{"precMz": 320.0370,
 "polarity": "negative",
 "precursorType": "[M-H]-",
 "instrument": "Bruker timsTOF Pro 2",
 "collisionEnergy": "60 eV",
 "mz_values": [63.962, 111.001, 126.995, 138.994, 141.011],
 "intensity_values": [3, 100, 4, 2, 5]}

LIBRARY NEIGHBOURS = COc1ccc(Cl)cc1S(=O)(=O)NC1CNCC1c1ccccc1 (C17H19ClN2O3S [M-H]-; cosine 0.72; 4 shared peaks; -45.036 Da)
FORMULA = C12H16ClNO5S
SMILES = CCCN(CC(=O)O)S(=O)(=O)c1cc(Cl)ccc1OC
